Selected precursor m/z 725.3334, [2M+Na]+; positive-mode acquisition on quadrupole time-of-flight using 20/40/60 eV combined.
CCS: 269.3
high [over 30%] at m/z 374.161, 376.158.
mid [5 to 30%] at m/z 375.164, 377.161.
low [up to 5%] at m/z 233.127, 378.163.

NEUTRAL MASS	351.1714
PRECURSOR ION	C36H52Cl2N6NaO4+
FORMULA	C18H26ClN3O2
RDBE	7
GROUPS	amide; urea; benzene ring; aryl chloride
SMILES	O=C(CC1CCCCC1)NCCNC(=O)NCc1ccccc1Cl
